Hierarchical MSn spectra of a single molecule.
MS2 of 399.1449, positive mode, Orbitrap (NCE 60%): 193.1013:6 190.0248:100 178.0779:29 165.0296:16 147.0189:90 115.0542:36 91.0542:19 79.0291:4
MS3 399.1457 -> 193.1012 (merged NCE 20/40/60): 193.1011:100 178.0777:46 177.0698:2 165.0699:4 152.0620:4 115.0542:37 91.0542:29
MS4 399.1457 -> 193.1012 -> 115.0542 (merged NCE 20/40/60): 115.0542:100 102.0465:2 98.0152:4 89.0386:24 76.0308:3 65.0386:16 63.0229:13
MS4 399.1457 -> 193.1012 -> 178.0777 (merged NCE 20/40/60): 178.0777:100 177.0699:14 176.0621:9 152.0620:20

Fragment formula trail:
C23H19N4O3+ -(C8H6N4O3)-> C15H13+ -(C6H6)-> C9H7+
C23H19N4O3+ -(C8H6N4O3)-> C15H13+ -(CH3)-> C14H10+
adduct: [M+H]+
formula: C23H18N4O3
smiles: O=C(c1cnc2[nH]c(=O)[nH]c(=O)c2c1)N1Cc2ccccc2C(c2ccccc2)C1
